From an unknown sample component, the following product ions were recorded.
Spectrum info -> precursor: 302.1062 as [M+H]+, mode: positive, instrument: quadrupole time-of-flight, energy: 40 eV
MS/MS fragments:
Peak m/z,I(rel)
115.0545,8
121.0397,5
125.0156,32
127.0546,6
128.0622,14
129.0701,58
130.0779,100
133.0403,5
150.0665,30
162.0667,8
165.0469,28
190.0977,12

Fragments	165.0469 C10H10Cl+, 150.0665 C7H8N3O+, 130.0779 C10H10+, 129.0701 C10H9+, 125.0156 C7H6Cl+
Formula	C16H16ClN3O
Groups	amide; benzene ring; pyridine; pyrrolidine; aryl chloride
Smiles	NC(=O)c1ccnc(N2CCCC2c2ccc(Cl)cc2)c1
